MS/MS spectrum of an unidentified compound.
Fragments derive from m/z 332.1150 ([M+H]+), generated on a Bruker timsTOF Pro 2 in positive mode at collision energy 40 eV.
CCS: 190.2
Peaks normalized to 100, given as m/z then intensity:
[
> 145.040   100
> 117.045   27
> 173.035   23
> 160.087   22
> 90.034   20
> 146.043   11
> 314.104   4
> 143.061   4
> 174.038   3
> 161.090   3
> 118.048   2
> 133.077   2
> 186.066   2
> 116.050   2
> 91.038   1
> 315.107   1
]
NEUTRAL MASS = 331.1069
PRECURSOR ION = C18H14N5O2+
FRAGMENTS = 314.104 C18H12N5O+, 173.035 C9H5N2O2+, 160.087 C9H10N3+, 145.040 C8H5N2O+, 143.061 C9H7N2+, 117.045 C7H5N2+, 90.034 C6H4N+
NEUTRAL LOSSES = H2O (water) to 314.104
FORMULA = C18H13N5O2
RDBE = 15
GROUPS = amide; benzene ring; pyrazole
SMILES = O=C(Nc1cccc(-c2ccn[nH]2)c1)c1n[nH]c(=O)c2ccccc12
